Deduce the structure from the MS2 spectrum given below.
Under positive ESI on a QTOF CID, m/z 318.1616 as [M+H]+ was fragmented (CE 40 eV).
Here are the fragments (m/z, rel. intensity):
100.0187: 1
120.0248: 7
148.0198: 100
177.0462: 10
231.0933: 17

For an [M+H]+ ion, the uncharged species has mass 318.1616 - 1.0073 = 317.1543 Da.
Mass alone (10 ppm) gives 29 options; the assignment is C17H20FN3O2, error +1.2 ppm, RDBE 9.
Breaking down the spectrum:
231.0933 C13H12FN2O+, loss of C4H9NO
177.0462 C9H6FN2O+, loss of C8H15NO
148.0198 C8H3FNO+, loss of C9H18N2O
120.0248 C7H3FN+, loss of C10H18N2O2
Everything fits CC(C)C(=O)NC1CCN(C(=O)c2ccc(F)c(C#N)c2)CC1, a C17H20FN3O2 molecule.
